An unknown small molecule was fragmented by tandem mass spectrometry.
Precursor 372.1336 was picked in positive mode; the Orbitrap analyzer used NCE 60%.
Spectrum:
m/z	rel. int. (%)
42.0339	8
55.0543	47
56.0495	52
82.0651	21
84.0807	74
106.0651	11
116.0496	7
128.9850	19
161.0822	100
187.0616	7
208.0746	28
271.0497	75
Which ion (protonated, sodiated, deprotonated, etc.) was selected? [M+H]+
Which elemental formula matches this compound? C17H18ClN7O
Key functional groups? amide, secondary amine, pyridine, piperidine, pyrazole, aryl chloride
Inferred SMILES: O=C(Nc1cn[nH]c1-c1ccccn1)c1nn(C2CCNCC2)cc1Cl
